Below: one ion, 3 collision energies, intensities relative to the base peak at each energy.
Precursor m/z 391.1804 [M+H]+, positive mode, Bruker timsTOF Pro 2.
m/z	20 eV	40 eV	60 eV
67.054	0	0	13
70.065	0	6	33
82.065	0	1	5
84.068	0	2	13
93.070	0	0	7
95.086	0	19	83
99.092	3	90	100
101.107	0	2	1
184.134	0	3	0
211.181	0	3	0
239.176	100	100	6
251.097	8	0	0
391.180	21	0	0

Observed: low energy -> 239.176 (C13H23N2O2+) base peak; high energy -> 99.092 (C5H11N2+) base peak.
{"fragments": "239.176 C13H23N2O2+, 99.092 C5H11N2+, 95.086 C7H11+, 84.068 C4H8N2+, 70.065 C4H8N+, 67.054 C5H7+", "formula": "C19H26N4O3S", "name": "2-cyclohexyl-2-hydroxy-1-(4-{[3-(thiophen-2-yl)-1,2,4-oxadiazol-5-yl]methyl}piperazin-1-yl)ethan-1-one", "smiles": "c1csc(-c2noc(CN3CCN(C(=O)C(O)C4CCCCC4)CC3)n2)c1"}
